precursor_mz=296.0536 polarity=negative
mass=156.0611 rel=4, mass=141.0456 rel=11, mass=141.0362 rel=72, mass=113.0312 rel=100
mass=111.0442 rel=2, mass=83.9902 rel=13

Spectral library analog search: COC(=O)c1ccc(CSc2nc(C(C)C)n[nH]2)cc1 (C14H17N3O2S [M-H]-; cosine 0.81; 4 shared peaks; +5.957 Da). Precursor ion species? [M-H]-. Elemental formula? C12H15N3O2S2. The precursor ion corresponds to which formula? C12H14N3O2S2-. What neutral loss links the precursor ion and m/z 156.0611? C6H4O2S. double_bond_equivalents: 7. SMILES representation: CCCc1nnc(SCc2ccsc2C(=O)OC)[nH]1. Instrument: Bruker timsTOF Pro 2. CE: 60 eV. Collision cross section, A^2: 171.2.
